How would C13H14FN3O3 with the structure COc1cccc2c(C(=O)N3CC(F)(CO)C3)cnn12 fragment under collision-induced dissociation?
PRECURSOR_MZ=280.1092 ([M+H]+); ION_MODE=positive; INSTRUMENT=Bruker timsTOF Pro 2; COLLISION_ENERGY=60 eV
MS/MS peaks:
132.032|100 C7H4N2O+; 160.027|58 C8H4N2O2+; 104.037|46 C6H4N2+; 147.056|20 C8H7N2O+; 119.061|17 C7H7N2+; 77.026|16; 175.049|12 C9H7N2O2+; 92.049|9; 90.034|9; 76.030|8; 105.021|4; 120.044|4; 115.030|3
Collision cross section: 160.7
